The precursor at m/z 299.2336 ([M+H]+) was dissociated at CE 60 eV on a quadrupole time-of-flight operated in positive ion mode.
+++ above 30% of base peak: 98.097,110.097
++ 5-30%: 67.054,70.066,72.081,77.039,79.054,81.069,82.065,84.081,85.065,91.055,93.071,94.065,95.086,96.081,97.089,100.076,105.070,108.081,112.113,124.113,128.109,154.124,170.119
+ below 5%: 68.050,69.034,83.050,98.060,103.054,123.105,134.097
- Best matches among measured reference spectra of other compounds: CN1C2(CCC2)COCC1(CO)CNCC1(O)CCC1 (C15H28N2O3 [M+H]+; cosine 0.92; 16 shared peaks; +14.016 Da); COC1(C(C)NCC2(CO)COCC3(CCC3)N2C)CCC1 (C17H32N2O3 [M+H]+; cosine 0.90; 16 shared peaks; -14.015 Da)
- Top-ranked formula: C16H30N2O3
- Sum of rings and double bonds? 3
- Please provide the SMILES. C12(CCC1)COCC(CO)(CNC1COC(C)(C)C1)N2C
